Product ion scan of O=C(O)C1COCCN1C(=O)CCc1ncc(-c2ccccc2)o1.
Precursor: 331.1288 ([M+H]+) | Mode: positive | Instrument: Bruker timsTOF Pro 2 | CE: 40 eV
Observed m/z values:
103.055 45
117.071 6
158.061 100
172.077 6
200.071 39
